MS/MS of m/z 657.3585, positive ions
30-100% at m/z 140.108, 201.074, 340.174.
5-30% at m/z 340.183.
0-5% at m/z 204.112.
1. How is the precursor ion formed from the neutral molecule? [2M+Na]+
2. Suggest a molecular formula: C16H23N5O2
3. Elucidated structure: Cc1cc(C)n(Cc2nc(C3CN4CCCCC4CO3)no2)n1
4. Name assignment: 5-[(3,5-dimethyl-1H-pyrazol-1-yl)methyl]-3-{octahydropyrido[2,1-c][1,4]oxazin-3-yl}-1,2,4-oxadiazole
5. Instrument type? Bruker timsTOF Pro 2
6. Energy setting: 60 eV
7. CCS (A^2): 240.7
